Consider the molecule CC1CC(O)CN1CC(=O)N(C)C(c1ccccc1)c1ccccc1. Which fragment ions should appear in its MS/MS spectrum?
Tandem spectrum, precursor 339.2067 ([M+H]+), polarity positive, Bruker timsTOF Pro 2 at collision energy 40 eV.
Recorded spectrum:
ProductMz  abundance
167.086  1.000
166.077  0.059
165.071  0.116
152.063  0.108
114.092  0.101
CCS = 184.8
